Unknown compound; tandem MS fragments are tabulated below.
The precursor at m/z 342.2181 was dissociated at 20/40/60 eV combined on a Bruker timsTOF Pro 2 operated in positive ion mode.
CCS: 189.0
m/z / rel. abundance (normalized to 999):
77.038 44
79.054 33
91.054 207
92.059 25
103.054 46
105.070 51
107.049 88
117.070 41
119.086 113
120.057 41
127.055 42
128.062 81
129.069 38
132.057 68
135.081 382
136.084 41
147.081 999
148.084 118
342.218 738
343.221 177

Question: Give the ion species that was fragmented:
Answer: [M+H]+
Question: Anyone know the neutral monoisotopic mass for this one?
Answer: 341.2103
Question: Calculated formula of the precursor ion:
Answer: C20H28N3O2+
Question: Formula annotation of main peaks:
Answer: 147.081 C10H11O+, 135.081 C9H11O+, 119.086 C9H11+, 107.049 C7H7O+, 91.054 C7H7+
Question: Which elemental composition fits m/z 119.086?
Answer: C9H11+
Question: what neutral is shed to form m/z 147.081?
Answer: C10H17N3O
Question: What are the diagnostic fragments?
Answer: 107.049 = hydroxybenzyl, 91.054 = benzyl/tropylium, 77.038 = phenyl
Question: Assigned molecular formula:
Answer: C20H27N3O2
Question: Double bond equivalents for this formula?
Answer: 9
Question: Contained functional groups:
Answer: tertiary amine; benzene ring; piperidine
Question: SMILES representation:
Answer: CC(C)c1nc(C2CCCN(CCc3ccc4c(c3)CCO4)C2)no1
